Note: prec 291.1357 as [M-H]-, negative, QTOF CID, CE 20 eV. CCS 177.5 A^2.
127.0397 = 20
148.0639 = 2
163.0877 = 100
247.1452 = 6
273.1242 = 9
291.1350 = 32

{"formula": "C15H20N2O4", "precursor_ion": "C15H19N2O4-", "neutral_losses": "H2O (water) to 273.1242", "groups": "carboxylic acid, amide, benzene ring", "smiles": "OC(=O)C(C)(C)CC(=O)Nc1ccc(C(=O)N(C)C)cc1"}
